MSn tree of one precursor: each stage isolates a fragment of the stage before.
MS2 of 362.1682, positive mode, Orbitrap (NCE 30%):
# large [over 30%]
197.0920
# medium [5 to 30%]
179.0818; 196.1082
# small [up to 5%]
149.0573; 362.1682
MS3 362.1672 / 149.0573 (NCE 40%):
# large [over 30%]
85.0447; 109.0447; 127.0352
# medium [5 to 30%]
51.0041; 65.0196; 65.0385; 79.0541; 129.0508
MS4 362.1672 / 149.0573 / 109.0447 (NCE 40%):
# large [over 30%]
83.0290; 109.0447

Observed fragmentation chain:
C16H23F3N3O3+, minus C9H15N3O3 gives C7H8F3+, minus F2H2 gives C7H6F+
adduct	[M+H]+
formula	C16H22F3N3O3
smiles	CC1Cc2c(C(=O)NC3CCC(O)(C(F)(F)F)CC3)n[nH]c2C(C)O1
